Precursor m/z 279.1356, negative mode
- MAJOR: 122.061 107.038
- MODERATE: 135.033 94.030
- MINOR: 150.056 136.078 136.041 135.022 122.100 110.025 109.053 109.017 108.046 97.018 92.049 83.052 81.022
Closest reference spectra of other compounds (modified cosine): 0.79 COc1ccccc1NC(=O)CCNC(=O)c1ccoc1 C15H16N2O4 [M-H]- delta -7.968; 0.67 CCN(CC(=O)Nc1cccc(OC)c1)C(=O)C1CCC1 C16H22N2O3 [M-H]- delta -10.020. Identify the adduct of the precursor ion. [M-H]-. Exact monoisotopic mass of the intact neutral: 280.1423. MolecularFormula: C14H20N2O4. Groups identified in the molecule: carboxylic acid; amide. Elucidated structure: CCC(CC)c1cc(C(=O)N(CC(=O)O)C2CC2)on1. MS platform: Bruker timsTOF Pro 2. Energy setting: 60 eV. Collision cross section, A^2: 169.4.
